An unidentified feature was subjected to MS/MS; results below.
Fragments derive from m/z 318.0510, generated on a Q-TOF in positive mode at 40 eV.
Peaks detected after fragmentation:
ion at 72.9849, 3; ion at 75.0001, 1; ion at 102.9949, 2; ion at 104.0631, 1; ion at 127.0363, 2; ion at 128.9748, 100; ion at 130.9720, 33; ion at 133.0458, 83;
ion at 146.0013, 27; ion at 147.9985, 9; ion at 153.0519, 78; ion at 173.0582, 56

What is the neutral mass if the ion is [M+H]+? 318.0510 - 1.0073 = 317.0437 Da.
We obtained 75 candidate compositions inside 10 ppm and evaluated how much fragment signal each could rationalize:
C7H11ClF3N7S 0.0 ppm, 100%
C10H12F4NO4P -0.9 ppm, 100%
C11H12ClF4NO3 -1.5 ppm, 100%
C14H11ClF3NO2 +2.2 ppm, 100%
Spectrum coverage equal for C14H11ClF3NO2 and C7H11ClF3N7S. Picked C14H11ClF3NO2, +2.2 ppm, RDBE 8.
Explained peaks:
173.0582 C9H8F3+, loss of C5H4ClNO2
146.0013 C5H5ClNO2+, loss of C9H7F3
128.9748 C5H2ClO2+, loss of C9H10F3N
Here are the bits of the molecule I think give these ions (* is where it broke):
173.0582 *C(C)c1ccc(C(F)(F)F)cc1
146.0013 *NC(=O)c1ccc(Cl)o1
128.9748 *C(=O)c1ccc(Cl)o1
Spectrum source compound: CC(NC(=O)c1ccc(Cl)o1)c1ccc(C(F)(F)F)cc1, C14H11ClF3NO2.
The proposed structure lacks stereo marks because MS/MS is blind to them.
